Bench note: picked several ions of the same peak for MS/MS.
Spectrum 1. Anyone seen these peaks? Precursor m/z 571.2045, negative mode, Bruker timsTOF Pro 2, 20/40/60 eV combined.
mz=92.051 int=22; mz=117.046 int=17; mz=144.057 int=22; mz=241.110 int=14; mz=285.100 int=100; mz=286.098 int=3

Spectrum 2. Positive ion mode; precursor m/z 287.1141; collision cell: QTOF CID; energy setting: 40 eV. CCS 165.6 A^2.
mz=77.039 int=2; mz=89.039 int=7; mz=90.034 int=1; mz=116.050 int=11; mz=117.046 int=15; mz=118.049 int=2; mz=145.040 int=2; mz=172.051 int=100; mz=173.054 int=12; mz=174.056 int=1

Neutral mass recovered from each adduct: 286.1059 from 571.2045 as [2M-H]-; 286.1068 from 287.1141 as [M+H]+.
formula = C14H14N4O3
fragments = from the [2M-H]- precursor, 285.100 C14H13N4O3-; 241.110 C13H13N4O-; 144.057 C8H6N3-
smiles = O=C(O)C1CCN(C(=O)c2cnn(-c3ccccc3)n2)C1
